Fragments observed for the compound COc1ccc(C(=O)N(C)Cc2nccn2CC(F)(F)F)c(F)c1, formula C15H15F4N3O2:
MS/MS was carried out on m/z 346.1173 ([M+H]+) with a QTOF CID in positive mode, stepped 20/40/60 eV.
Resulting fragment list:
tall [>30%]: 153.035,163.048 | medium [5-30%]: 95.030,110.017,346.118 | short [<5%]: 77.039
Collision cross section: 173.7
